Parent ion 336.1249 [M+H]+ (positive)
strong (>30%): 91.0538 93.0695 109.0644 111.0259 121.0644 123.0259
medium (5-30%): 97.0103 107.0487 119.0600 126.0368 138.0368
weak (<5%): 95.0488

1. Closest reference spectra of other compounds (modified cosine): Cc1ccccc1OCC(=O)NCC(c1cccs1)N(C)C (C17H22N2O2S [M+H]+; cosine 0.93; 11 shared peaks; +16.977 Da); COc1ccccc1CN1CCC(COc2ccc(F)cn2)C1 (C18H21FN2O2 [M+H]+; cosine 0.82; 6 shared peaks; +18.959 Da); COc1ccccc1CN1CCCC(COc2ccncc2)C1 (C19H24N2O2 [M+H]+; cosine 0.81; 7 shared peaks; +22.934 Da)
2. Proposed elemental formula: C17H21NO4S
3. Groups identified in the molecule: amide; alcohol; benzene ring; thiophene
4. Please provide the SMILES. c1cccc(C)c1OCC(=O)NCC(OCCO)c1ccsc1
5. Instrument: Orbitrap ID-X
6. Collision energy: 60% (normalized)
